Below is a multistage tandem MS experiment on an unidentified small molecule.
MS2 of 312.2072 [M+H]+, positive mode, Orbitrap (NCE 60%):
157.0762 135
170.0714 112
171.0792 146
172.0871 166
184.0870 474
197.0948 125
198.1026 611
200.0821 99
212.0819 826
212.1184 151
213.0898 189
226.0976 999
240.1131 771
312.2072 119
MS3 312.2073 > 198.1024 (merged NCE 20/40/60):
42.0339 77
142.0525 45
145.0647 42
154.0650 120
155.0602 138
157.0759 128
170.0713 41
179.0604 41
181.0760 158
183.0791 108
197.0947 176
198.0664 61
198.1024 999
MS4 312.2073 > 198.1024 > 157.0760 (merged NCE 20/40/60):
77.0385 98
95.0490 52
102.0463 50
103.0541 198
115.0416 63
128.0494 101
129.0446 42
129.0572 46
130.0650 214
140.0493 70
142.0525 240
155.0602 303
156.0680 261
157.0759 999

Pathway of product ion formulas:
C19H26N3O+ -(C7H14O)-> C12H12N3+ -(C2H3N)-> C10H9N2+
1. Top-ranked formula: C19H25N3O
2. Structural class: Pyridines and derivatives / 3-pyridinecarbonitriles
3. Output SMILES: C(#N)c1c(N)nc(CCCCC)c(CCCC)c1-c1ccco1
